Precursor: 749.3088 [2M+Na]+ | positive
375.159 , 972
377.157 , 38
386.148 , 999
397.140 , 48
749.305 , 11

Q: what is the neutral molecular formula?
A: C21H21N3O3
Q: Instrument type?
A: Bruker timsTOF Pro 2
Q: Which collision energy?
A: 20 eV
Q: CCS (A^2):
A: 270.0
